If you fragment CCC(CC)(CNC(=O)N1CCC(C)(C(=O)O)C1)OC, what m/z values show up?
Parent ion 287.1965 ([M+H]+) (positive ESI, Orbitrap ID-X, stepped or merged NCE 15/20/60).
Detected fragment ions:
mz: [55.0540,67.0539,84.0804,100.1120,128.0704,130.0862,255.1707,287.1967]
y: [92,70,592,113,63,102,1000,90]
label: ["C4H7+","C5H7+","C5H10N+","C6H14N+","C6H10NO2+","C6H12NO2+","C13H23N2O3+","C14H27N2O4+"]
